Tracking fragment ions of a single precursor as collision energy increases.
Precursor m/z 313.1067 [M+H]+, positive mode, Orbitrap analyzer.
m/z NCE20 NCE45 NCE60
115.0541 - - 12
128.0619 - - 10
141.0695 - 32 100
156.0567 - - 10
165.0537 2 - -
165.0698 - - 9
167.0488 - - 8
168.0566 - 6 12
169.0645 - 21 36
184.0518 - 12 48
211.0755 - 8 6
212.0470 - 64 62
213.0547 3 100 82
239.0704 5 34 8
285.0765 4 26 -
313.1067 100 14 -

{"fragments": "285.0765 C16H13O5+; 239.0704 C15H11O3+; 213.0547 C13H9O3+; 212.0470 C13H8O3+; 184.0518 C12H8O2+; 169.0645 C12H9O+; 168.0566 C12H8O+", "formula": "C18H16O5", "smiles": "CCOC(=O)C(C)Oc1ccc2c(c1)oc(=O)c1ccccc12"}
